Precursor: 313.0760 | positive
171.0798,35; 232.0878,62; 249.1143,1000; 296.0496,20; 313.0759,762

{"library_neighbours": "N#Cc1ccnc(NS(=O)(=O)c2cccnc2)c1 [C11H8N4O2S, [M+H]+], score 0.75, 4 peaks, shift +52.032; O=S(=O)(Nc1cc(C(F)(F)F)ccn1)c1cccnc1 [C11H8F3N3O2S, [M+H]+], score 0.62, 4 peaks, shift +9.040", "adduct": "[M+H]+", "neutral_mass": "312.0681", "candidate_formulas": "C15H12N4O2S (+2.0 ppm), C10H7F3N8O (-2.5 ppm), C13H11F3N4S (+9.8 ppm); 75 CHNOPSFCl formulas within 10 ppm", "formula": "C15H12N4O2S", "smiles": "O=S(=O)(Nc1ccc(-c2ccccc2)nn1)c1cccnc1", "instrument": "Bruker timsTOF Pro 2", "collision_energy": "20 eV", "ccs": "180.2"}
